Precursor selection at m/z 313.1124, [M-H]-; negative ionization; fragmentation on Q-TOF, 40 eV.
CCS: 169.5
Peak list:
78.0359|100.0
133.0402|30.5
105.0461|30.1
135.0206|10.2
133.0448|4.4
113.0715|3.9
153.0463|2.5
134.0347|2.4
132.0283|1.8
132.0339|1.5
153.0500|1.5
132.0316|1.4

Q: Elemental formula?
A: C13H16F2N4O3
Q: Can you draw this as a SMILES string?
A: O=C1CCN(C(=O)Nc2cccnc2OCC(F)F)CCN1
